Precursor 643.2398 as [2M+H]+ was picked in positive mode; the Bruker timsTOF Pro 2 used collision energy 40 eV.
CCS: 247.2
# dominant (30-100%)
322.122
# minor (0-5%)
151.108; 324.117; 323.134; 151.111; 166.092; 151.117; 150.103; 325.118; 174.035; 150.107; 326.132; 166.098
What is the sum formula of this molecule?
C15H19N3O3S
Annotated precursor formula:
C30H39N6O6S2+
Major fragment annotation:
322.122 C15H20N3O3S+
Which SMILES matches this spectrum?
c1(CS(=O)(=O)c2cccc(OC)c2)nnc(C2CCC2)n1C
